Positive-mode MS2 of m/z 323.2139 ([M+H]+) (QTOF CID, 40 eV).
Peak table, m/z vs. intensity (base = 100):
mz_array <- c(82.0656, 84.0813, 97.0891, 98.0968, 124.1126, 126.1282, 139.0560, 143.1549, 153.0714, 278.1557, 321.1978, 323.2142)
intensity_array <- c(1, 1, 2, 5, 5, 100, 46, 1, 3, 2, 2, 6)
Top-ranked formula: C18H27FN2O2
Translate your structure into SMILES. CCN1CCC(CNC(=O)CCc2ccc(OC)c(F)c2)CC1
Identify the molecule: N-[(1-ethylpiperidin-4-yl)methyl]-3-(3-fluoro-4-methoxyphenyl)propanamide
